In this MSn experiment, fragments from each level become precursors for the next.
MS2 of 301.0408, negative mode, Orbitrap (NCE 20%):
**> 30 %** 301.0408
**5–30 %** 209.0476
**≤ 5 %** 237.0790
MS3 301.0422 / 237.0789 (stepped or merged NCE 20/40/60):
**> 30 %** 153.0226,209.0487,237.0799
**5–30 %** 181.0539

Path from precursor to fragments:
C12H14ClN2O3S-, minus O2S gives C12H14ClN2O-
{"adduct": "[M-H]-", "formula": "C12H15ClN2O3S", "smiles": "O=S1(=O)CCCN1c1cc(NC(=O)CC)ccc1Cl"}
